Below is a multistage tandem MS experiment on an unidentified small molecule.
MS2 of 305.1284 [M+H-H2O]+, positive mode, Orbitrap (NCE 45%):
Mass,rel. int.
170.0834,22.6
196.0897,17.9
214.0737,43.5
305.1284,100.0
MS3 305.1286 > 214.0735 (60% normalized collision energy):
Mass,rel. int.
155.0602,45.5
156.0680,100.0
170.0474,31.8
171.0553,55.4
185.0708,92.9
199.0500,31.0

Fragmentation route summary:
C19H17N2O2+ -(C7H7)-> C12H10N2O2+
Neutral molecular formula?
C19H18N2O3
Molecular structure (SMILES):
Cn1ccnc1CC(O)(c1ccccc1)c1ccc2c(c1)OCO2
